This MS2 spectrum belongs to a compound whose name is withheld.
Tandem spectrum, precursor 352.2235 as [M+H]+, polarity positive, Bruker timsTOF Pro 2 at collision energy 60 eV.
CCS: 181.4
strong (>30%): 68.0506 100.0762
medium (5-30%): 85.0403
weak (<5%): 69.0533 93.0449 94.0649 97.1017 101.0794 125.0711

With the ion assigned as [M+H]+, the free molecule has mass 352.2235 - 1.0073 = 351.2162.
Formula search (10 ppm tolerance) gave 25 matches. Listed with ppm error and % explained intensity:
C18H29N3O4 +1.2 ppm, 96%
C19H25N7 -2.6 ppm, 96%
C18H30ClN5 -7.8 ppm, 96%
C14H25N9O2 +8.8 ppm, 96%
Although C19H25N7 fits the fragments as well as C18H29N3O4 does, the formula is C18H29N3O4 (+1.2 ppm, RDBE 6).
Main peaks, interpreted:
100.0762 C5H10NO+, loss of C13H20N2O3
93.0449 C5H5N2+, loss of C13H25NO4
85.0403 C3H5N2O+, loss of C15H25NO3
68.0506 C4H6N+, loss of C14H24N2O4
Suggested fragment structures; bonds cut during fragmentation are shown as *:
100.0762 *C1CC(OC)CN1*
85.0403 *c1nnc(C)o1
Hence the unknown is COC1CC(c2nnc(C)o2)N(C(=O)C(C)OC2CCCC(C)C2)C1, corresponding to C18H29N3O4.
